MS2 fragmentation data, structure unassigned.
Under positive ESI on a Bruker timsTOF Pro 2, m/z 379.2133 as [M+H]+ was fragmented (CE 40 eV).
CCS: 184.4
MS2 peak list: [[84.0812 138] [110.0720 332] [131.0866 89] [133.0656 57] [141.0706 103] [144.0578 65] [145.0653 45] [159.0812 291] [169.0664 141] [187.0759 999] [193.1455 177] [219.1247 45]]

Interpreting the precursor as [M+H]+ gives M = 379.2133 - 1.0073, i.e. 378.2060 Da.
Mass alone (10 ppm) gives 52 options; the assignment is C22H26N4O2, error +1.2 ppm, RDBE 12.
Explaining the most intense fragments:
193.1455 C10H17N4+, loss of C12H10O2
187.0759 C12H11O2+, loss of C10H16N4
169.0664 C12H9O+, loss of C10H18N4O
159.0812 C11H11O+, loss of C11H16N4O
141.0706 C11H9+, loss of C11H18N4O2
110.0720 C5H8N3+, loss of C17H19NO2
84.0812 C5H10N+, loss of C17H17N3O2; tetrahydropyridinium (piperidine type)
Pieces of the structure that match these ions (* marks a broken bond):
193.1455 *N1CCC(N(C)c2cccnn2)CC1
187.0759 *C(=O)C1CC12CCOc1ccccc12
159.0812 *C1CC12CCOc1ccccc12
110.0720 *N(C)c1cccnn1
Hence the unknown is CN(c1cccnn1)C1CCN(C(=O)C2CC23CCOc2ccccc23)CC1, corresponding to C22H26N4O2.
